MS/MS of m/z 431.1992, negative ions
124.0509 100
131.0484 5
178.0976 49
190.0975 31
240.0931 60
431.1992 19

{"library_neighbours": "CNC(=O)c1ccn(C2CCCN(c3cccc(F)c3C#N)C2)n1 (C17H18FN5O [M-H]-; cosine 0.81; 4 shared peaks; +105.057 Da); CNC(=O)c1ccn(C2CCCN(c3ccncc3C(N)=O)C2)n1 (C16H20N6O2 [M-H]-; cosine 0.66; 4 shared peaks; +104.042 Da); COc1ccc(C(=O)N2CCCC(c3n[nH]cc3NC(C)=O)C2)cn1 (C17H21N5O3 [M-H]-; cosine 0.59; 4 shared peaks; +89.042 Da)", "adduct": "[M-H]-", "formula": "C24H25FN6O", "precursor_ion": "C24H24FN6O-", "class": "Benzimidazoles", "groups": "benzene ring, piperidine, imidazole, pyrimidine, aryl fluoride", "smiles": "c1cc(Cn2c(N3CCC(N(C)c4nccc(=O)[nH]4)CC3)nc3ccccc32)ccc1F", "name": "Mizolastine", "instrument": "Orbitrap ID-X", "collision_energy": "NCE 30%"}
